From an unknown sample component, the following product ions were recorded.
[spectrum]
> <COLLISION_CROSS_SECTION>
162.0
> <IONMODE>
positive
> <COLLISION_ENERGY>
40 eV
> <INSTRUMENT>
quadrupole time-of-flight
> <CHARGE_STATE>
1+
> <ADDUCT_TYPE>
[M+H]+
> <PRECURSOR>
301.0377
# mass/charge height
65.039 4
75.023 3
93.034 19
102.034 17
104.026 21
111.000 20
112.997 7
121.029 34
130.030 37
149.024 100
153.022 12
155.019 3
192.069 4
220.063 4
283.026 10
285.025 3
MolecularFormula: C15H9ClN2O3
Enter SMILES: c1ccc(C(=O)O)c(-c2nc(-c3ccc(Cl)cc3)no2)c1
